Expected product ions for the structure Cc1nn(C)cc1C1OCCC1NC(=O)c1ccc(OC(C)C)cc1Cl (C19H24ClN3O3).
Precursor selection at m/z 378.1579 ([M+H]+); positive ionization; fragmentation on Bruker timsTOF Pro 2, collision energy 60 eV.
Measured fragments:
154.9898 999
126.9948 158
98.9999 193
72.9844 32
Ion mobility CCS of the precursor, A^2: 199.7
